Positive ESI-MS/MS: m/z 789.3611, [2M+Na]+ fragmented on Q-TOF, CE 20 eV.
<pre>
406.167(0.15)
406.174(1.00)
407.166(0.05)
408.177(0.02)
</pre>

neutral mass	383.1845
formula	C21H25N3O4
